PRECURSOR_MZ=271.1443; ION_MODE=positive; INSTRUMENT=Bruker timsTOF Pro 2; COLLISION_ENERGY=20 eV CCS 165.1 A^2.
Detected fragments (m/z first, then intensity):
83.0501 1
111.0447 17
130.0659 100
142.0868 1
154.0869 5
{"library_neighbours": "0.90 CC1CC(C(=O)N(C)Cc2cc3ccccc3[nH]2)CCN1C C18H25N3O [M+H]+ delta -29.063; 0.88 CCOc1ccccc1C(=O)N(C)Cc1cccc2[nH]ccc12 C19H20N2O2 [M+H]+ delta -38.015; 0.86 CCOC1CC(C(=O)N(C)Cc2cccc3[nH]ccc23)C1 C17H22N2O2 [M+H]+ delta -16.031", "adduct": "[M+H]+", "candidate_formulas": "C16H18N2O2 (+0.7 ppm), C13H19FN2O3 (-3.5 ppm), C9H15FN8O (+6.4 ppm), C14H17F3N2 (+9.8 ppm); 21 CHNOPSFCl formulas within 10 ppm", "formula": "C16H18N2O2", "fragments": "154.0869 C8H12NO2+; 130.0659 C9H8N+; 111.0447 C6H7O2+", "smiles": "CN(Cc1ccc2cc[nH]c2c1)C(=O)C1C2COCC21"}
